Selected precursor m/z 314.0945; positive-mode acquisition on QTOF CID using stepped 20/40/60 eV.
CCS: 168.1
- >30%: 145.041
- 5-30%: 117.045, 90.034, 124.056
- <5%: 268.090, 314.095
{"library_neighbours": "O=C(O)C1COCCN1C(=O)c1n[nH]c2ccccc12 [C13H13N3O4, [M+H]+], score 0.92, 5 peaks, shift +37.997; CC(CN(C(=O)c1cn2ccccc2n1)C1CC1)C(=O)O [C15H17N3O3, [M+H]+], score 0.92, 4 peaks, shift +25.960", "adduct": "[M+H]+", "candidate_formulas": "C11H16ClN7S (-1.3 ppm), C16H12FN3O3 (+3.0 ppm), C9H20N3O5PS (+3.5 ppm), C8H16FN5O5S (+5.1 ppm), C11H15N5O4S (+8.8 ppm); 55 CHNOPSFCl formulas within 10 ppm", "formula": "C16H12FN3O3", "precursor_ion": "C16H13FN3O3+", "neutral_losses": "CH2O2 (formic acid (or H2O + CO)) to 268.090", "smiles": "O=C(NC(C(=O)O)c1ccccc1F)c1cccc2cn[nH]c12", "name": "2-(2-fluorophenyl)-2-[(1H-indazol-7-yl)formamido]acetic acid"}
